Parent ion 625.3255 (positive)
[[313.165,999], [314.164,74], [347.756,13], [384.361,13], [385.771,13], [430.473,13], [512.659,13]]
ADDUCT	[2M+H]+
FORMULA	C17H20N4O2
PRECURSOR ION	C34H41N8O4+
RDBE	10
INSTRUMENT	Bruker timsTOF Pro 2
COLLISION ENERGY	20 eV
CCS	228.4
